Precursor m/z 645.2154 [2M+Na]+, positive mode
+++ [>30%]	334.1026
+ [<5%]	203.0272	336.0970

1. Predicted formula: C14H21N3OS2
2. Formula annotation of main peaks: 334.1026 C14H21N3NaOS2+
3. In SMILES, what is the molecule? CC1SCCN(C(=O)NC(c2nccs2)C2CC2)C1C
4. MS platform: Bruker timsTOF Pro 2
5. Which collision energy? 20/40/60 eV combined
6. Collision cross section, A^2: 250.8
